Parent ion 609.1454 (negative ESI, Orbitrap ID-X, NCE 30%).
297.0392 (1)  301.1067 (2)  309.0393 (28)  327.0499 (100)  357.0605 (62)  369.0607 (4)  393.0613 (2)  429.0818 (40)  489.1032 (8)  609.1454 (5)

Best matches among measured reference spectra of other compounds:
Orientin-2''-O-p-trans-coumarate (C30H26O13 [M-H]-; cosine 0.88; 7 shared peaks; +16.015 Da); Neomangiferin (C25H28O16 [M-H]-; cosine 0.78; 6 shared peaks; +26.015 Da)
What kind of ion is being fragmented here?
[M-H]-
Mass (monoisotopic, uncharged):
610.1534
Suggest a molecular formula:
C27H30O16
Name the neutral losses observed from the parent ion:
C6H12O6 (a hexose) to 429.0818
Biosynthetic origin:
Shikimates and Phenylpropanoids; Flavonoids
Functional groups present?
phenol; alcohol; glycoside; benzene ring
Compound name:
2''-O-beta-L-galactopyranosylorientin
Q: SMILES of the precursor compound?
O=c1cc(-c2ccc(O)c(O)c2)oc2c(C3OC(CO)C(O)C(O)C3OC3OC(CO)C(O)C(O)C3O)c(O)cc(O)c12
Which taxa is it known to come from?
Trollius ledebouri, Cannabis sativa
